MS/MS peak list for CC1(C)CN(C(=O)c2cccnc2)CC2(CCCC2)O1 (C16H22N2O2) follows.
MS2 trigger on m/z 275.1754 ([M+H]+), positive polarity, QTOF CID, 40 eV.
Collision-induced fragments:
big peaks: 108.045 | mid-size peaks: 80.050,150.128,168.139,275.176 | small peaks: 79.055,81.071,96.082,140.144
Ion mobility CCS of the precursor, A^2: 172.2
